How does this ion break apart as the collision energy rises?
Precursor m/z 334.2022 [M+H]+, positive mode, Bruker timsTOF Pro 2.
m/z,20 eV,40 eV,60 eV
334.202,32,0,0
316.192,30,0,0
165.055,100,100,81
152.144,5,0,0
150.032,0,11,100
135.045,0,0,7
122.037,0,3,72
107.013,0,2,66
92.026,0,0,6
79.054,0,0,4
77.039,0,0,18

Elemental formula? C19H27NO4
Deduced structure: COc1cccc(OC)c1C(=O)N1CCCC1C1CCCCC1O
Putative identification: 2-[1-(2,6-dimethoxybenzoyl)pyrrolidin-2-yl]cyclohexan-1-ol
